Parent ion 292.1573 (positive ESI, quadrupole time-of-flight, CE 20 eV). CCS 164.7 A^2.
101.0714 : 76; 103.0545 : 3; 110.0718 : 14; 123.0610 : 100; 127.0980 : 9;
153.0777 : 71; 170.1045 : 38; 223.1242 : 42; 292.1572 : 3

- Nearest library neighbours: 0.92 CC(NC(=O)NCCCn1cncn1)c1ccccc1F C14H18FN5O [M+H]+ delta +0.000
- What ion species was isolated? [M+H]+
- Possible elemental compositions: C16H22ClN3 (-0.7 ppm), C14H18FN5O (+1.7 ppm), C12H23FN3O2P (-4.0 ppm), C8H20F3N5O3 (-6.2 ppm); 16 CHNOPSFCl formulas within 10 ppm
- What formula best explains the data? C14H18FN5O
- The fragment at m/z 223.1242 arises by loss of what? C2H3N3
- Structural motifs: urea, benzene ring, aryl fluoride
- 2D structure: CC(NC(=O)NCCCn1cncn1)c1ccc(F)cc1
- Library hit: 1-[1-(4-fluorophenyl)ethyl]-3-[3-(1H-1,2,4-triazol-1-yl)propyl]urea
